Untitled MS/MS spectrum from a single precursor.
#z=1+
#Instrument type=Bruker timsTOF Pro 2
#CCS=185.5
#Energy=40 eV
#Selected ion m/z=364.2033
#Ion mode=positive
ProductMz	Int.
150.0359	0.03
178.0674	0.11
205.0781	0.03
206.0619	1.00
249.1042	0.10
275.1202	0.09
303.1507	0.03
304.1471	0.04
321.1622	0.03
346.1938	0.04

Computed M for [M+H]+: 364.2033 - 1.0073 = 363.1960
Searched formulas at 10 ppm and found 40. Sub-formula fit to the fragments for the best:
C19H26FN3O3 +0.6 ppm, 100%
C22H25N3O2 +3.7 ppm, 100%
C11H25N9O5 -5.1 ppm, 98%
Fragment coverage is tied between C19H26FN3O3 and C22H25N3O2; the assignment is C19H26FN3O3 (+0.6 ppm, RDBE 8).
Product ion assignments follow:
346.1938 C19H25FN3O2+, loss of water (H2O)
275.1202 C15H16FN2O2+, loss of C4H11NO
249.1042 C13H14FN2O2+, loss of C6H13NO
206.0619 C11H9FNO2+, loss of C8H18N2O
178.0674 C10H9FNO+, loss of C9H18N2O2
Structural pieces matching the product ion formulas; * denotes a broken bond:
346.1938 *C(CC)CN1CCN(C(=O)c2cc(N3CCCC3=O)ccc2F)CC1
275.1202 *CCN(CC*)C(=O)c1cc(N2CCCC2=O)ccc1F
206.0619 *C(=O)c1cc(N2CCCC2=O)ccc1F
178.0674 *c1cc(N2CCCC2=O)ccc1F
The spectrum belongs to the C19H26FN3O3 compound CCC(O)CN1CCN(C(=O)c2cc(N3CCCC3=O)ccc2F)CC1.
